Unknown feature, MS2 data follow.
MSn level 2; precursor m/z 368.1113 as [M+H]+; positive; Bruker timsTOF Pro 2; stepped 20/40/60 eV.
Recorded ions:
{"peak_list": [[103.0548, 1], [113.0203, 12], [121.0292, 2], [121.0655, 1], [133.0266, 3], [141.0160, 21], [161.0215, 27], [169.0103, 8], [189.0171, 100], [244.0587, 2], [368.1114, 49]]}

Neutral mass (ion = [M+H]+): 368.1113 - 1.0073 = 367.1040 Da.
formula_candidates=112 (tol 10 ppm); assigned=C18H16F3NO4; error=+2.4 ppm; rdbe=10
With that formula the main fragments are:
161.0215 C7H4F3O+, loss of C11H13NO3
133.0266 C6H4F3+, loss of C12H13NO4
113.0203 C6H3F2+, loss of C12H14FNO4
For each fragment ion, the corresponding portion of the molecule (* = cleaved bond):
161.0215 *c1cc(O)ccc1C(F)(F)F
Compound: FC(F)(F)c1ccc(O)cc1C(=O)N(C)CC1COc2ccccc2O1; Formula: C18H16F3NO4
